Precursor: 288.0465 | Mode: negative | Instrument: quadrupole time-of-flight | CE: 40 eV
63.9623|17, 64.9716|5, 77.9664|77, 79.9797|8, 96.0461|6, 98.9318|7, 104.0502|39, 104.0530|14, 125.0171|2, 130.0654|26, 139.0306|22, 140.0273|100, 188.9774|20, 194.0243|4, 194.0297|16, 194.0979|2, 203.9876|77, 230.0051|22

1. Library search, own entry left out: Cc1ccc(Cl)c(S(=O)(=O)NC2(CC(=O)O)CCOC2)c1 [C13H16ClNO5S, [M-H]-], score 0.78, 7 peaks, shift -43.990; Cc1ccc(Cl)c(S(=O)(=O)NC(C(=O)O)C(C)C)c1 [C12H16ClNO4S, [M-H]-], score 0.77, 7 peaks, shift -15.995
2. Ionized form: [M-H]-
3. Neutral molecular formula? C12H16ClNO3S
4. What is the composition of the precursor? C12H15ClNO3S-
5. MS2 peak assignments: 230.0051 C9H9ClNO2S-, 203.9876 C7H7ClNO2S-, 194.0297 C9H8NO2S-, 188.9774 C7H6ClO2S-, 104.0530 C4H10NS-, 79.9797 H2NO2S-, 77.9664 NO2S-, 63.9623 O2S-
6. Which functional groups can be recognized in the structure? alcohol, sulfonamide, benzene ring, aryl chloride
7. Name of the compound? 2-chloro-N-[3-(hydroxymethyl)cyclobutyl]-5-methylbenzene-1-sulfonamide
8. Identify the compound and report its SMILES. Cc1ccc(Cl)c(S(=O)(=O)NC2CC(CO)C2)c1
